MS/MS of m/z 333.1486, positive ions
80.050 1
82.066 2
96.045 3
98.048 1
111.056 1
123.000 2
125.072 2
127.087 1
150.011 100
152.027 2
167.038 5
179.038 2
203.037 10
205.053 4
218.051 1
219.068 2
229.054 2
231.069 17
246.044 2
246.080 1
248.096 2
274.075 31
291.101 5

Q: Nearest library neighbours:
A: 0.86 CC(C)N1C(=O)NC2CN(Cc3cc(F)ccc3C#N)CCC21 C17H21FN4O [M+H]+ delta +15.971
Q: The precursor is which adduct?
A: [M+H]+
Q: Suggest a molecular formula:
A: C17H21ClN4O
Q: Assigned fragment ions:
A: 274.075 C14H13ClN3O+; 231.069 C13H12ClN2+; 203.037 C11H8ClN2+; 167.038 C8H8ClN2+; 150.011 C8H5ClN+
Q: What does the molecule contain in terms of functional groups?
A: tertiary amine; nitrile; urea; benzene ring; piperidine; aryl chloride
Q: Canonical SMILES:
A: CC(C)N1C(=O)NC2CN(Cc3ccc(Cl)cc3C#N)CCC21
Q: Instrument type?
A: Bruker timsTOF Pro 2
Q: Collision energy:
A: 40 eV
Q: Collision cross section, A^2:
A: 171.9
